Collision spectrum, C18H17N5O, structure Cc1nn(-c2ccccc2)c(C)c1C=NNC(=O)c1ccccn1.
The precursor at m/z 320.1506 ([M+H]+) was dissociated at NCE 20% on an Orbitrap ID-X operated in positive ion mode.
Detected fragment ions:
#MZ	RelativeIntensity
118.0649	13
123.0551	11
124.0392	3
173.1074	4
198.1025	30
320.1500	100
